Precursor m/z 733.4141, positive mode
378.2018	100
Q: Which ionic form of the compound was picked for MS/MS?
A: [2M+Na]+
Q: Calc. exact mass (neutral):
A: 355.2121
Q: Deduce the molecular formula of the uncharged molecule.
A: C18H25N7O
Q: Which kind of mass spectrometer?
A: Bruker timsTOF Pro 2
Q: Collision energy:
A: 40 eV
Q: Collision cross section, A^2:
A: 260.2
